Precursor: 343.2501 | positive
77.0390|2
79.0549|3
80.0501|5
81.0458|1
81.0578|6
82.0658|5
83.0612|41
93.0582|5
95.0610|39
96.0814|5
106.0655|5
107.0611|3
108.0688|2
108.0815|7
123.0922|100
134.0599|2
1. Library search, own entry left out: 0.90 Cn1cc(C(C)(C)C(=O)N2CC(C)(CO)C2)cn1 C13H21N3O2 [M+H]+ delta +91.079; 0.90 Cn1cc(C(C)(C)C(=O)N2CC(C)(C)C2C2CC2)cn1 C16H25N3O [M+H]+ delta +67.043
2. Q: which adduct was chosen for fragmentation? [M+H]+
3. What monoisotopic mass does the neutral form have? 342.2420
4. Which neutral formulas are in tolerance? C20H30N4O (+2.5 ppm), C10H28F2N10O (+3.7 ppm), C14H32F2N4O3 (-4.2 ppm), C19H34O5 (+6.4 ppm), C13H27FN10 (+7.0 ppm); 13 CHNOPSFCl formulas within 10 ppm
5. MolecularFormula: C20H30N4O
6. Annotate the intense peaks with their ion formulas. 123.0922 C7H11N2+, 108.0815 C7H10N+, 106.0655 C7H8N+, 93.0582 C6H7N+, 83.0612 C4H7N2+
7. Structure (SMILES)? Cc1c(NC(C)C(C)C)cccc1C(=O)NC(C)(C)c1cnn(C)c1
8. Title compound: 2-methyl-N-[2-(1-methyl-1H-pyrazol-4-yl)propan-2-yl]-3-[(3-methylbutan-2-yl)amino]benzamide
9. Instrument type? Bruker timsTOF Pro 2
10. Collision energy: 60 eV
11. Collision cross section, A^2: 201.8
